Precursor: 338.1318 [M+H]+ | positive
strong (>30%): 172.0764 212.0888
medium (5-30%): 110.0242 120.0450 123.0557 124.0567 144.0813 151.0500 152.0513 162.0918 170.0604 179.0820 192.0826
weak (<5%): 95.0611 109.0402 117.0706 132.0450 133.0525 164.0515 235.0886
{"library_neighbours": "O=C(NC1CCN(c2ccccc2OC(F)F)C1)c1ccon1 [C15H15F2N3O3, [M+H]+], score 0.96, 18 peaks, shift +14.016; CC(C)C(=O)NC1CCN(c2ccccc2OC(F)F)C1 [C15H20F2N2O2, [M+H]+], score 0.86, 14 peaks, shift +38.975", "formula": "C16H17F2N3O3", "rdbe": "9", "groups": "amide, aniline nitrogen, benzene ring, pyrrolidine", "smiles": "Cc1cc(C(=O)NC2CCN(c3ccccc3OC(F)F)C2)no1", "instrument": "Bruker timsTOF Pro 2", "collision_energy": "40 eV", "ccs": "172.4"}
